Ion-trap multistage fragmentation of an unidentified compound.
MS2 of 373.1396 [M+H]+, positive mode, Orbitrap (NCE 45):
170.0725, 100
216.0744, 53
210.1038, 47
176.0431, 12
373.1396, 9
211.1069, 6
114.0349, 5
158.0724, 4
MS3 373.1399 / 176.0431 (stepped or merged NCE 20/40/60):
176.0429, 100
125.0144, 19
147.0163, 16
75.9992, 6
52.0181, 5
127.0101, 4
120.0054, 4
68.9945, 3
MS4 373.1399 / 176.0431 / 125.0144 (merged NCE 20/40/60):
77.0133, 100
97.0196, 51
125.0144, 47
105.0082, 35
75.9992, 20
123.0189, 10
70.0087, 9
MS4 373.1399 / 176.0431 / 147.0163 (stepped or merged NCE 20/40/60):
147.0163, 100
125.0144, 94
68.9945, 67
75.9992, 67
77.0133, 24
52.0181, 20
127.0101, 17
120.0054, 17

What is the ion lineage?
C15H17F4N6O+, minus C9H12FN3O gives C6H5F3N3+, minus CH3N gives C5H2F3N2+
Question: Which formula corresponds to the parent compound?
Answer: C15H16F4N6O
Question: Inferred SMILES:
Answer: Cc1nc(N(C)CC2CN(c3cc(C(F)(F)F)ncn3)C2)[nH]c(=O)c1F
